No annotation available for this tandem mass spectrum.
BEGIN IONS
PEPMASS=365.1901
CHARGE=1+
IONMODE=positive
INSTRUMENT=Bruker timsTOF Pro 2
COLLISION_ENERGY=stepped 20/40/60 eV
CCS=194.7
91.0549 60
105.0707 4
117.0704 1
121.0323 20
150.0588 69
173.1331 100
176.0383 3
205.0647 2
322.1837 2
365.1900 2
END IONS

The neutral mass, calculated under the [M+H]+ assumption, is 365.1901 - 1.0073 = 364.1828 Da.
58 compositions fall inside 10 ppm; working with C19H28N2O3S (+2.1 ppm; RDBE 7).
Top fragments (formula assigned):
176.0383 C6H10NO3S+, loss of C13H19N
173.1331 C13H17+, loss of C6H12N2O3S
150.0588 C5H12NO2S+, loss of C14H17NO
121.0323 C4H9O2S+, loss of C15H20N2O
105.0707 C8H9+, loss of C11H20N2O3S
91.0549 C7H7+, loss of C12H22N2O3S; benzyl/tropylium
Product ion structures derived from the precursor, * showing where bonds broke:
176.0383 *C(=O)N1CCCS(=O)(=O)CC1
173.1331 *Cc1ccc(C2CCCCC2)cc1
150.0588 *N1CCCS(=O)(=O)CC1
91.0549 *Cc1ccc(*)cc1
The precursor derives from N-[(4-cyclohexylphenyl)methyl]-1,1-dioxo-1lambda6,4-thiazepane-4-carboxamide (C19H28N2O3S), SMILES C(=O)(NCc1ccc(C2CCCCC2)cc1)N1CCCS(=O)(=O)CC1.
